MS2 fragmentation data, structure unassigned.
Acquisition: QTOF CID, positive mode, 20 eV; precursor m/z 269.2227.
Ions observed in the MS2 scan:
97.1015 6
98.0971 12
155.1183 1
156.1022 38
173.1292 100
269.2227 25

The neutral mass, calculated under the [M+H]+ assumption, is 269.2227 - 1.0073 = 268.2154 Da.
10 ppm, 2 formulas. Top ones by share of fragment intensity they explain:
C15H28N2O2 +1.3 ppm, 100%
C8H25FN8O +7.0 ppm, 24%
The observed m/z 173.1292 matches C8H17N2O2+, which is contained in C15H28N2O2 and absent from C8H25FN8O.
On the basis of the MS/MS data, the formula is C15H28N2O2 (+1.3 ppm; 3 rings and double bonds).
Main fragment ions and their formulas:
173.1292 C8H17N2O2+, loss of C7H12
156.1022 C8H14NO2+, loss of C7H15N
98.0971 C6H12N+, loss of C9H17NO2
97.1015 C7H13+, loss of C8H16N2O2
Formula C15H28N2O2 - structure C(=O)(COC1CCCC(C)C1)N1CCC(N)CC1C.
